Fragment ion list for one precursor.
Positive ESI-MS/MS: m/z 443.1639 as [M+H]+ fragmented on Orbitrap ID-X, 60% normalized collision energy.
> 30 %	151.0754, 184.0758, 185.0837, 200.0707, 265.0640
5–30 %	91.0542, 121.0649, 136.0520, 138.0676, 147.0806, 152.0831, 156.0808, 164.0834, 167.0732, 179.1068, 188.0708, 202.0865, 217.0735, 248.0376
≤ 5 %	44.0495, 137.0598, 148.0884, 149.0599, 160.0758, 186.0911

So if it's [M+H]+, the molecule itself is 443.1639 - 1.0073 = 442.1566 Da.
Elemental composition C23H26N2O5S (+0.9 ppm, RDBE 12), picked from 120 formulas within 5 ppm.
Consistent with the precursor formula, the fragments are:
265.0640 C12H13N2O3S+, loss of C11H14O2
184.0758 C12H10NO+, loss of C11H17NO4S
179.1068 C11H15O2+, loss of C12H12N2O3S
164.0834 C10H12O2+, loss of C13H15N2O3S
156.0808 C11H10N+, loss of C12H17NO5S
151.0754 C9H11O2+, loss of C14H16N2O3S
138.0676 C8H10O2+, loss of C15H17N2O3S
136.0520 C8H8O2+, loss of C15H19N2O3S
91.0542 C7H7+, loss of C16H20N2O5S; benzyl/tropylium
Candidate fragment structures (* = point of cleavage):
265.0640 *NS(=O)(=O)c1cc2c3c(c1)c(C)cc(=O)n3CC2
184.0758 *c1cc2c3c(c1)c(C)cc(=O)n3CC2
179.1068 *C(C)Cc1ccc(OC)c(OC)c1
151.0754 *Cc1ccc(OC)c(OC)c1
We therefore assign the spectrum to COc1ccc(CC(C)NS(=O)(=O)c2cc3c4c(c2)c(C)cc(=O)n4CC3)cc1OC, a compound of formula C23H26N2O5S.
